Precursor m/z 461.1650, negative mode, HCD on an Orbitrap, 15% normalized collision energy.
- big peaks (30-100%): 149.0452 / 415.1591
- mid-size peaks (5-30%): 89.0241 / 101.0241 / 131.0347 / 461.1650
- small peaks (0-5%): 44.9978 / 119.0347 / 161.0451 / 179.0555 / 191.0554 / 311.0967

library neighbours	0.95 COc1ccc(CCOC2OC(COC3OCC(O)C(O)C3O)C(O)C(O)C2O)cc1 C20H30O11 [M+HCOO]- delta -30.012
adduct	[M+HCOO]-
neutral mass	416.1682
candidate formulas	C18H31F3O3S2 (+0.3 ppm), C14H29ClN4O8 (-1.4 ppm), C10H25ClF4N8O3 (-1.5 ppm), C19H28O10 (-3.5 ppm); 74 CHNOPSFCl formulas within 5 ppm
formula	C19H28O10
smiles	OCC1OC(OCCc2ccccc2)C(OC2OCC(O)C(O)C2O)C(O)C1O
